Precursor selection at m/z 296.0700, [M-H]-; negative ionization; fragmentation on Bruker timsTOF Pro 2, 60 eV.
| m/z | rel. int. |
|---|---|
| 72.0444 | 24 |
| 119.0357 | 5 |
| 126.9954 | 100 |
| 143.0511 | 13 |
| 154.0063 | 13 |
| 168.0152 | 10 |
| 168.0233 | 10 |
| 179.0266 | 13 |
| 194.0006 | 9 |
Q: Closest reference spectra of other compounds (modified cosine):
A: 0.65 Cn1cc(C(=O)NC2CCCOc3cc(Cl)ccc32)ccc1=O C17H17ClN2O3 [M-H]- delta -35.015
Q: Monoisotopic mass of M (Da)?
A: 297.0768
Q: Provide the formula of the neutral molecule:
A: C14H16ClNO4
Q: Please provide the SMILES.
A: CC(C(=O)O)C(=O)NC1CCCOc2cc(Cl)ccc21
